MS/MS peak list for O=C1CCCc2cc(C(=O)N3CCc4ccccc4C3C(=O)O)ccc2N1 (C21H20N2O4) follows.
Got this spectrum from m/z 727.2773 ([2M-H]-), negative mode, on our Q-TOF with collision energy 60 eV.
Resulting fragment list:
(130.066 6) "C9H8N-";
(158.061 4) "C10H8NO-";
(160.077 49) "C10H10NO-";
(188.072 8) "C11H10NO2-";
(301.135 3) "C20H17N2O-";
(317.130 10) "C20H17N2O2-";
(319.146 100) "C20H19N2O2-"
Collision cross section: 260.9
